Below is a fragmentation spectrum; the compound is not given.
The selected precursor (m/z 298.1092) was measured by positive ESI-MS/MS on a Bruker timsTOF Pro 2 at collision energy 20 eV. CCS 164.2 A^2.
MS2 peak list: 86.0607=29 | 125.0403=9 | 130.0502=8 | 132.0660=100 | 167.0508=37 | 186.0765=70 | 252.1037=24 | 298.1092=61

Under [M+H]+, neutral M equals 298.1092 - 1.0073 = 297.1019 Da.
Elemental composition C14H16FNO5 (+2.3 ppm, RDBE 7), picked from 32 formulas within 10 ppm.
Identify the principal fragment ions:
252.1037 C13H15FNO3+, loss of formic acid (or H2O + CO) (CH2O2)
186.0765 C8H12NO4+, loss of C6H5FO
167.0508 C9H8FO2+, loss of C5H9NO3
132.0660 C5H10NO3+, loss of C9H7FO2
130.0502 C5H8NO3+, loss of C9H9FO2
125.0403 C7H6FO+, loss of C7H11NO4
86.0607 C4H8NO+, loss of C10H9FO4
Which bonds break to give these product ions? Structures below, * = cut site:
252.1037 *C1CN(C(=O)CCOc2ccccc2F)CCO1
186.0765 *CCC(=O)N1CCOC(C(=O)O)C1
167.0508 *C(=O)CCOc1ccccc1F
132.0660 *N1CCOC(C(=O)O)C1
The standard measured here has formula C14H16FNO5 and structure O=C(O)C1CN(C(=O)CCOc2ccccc2F)CCO1.
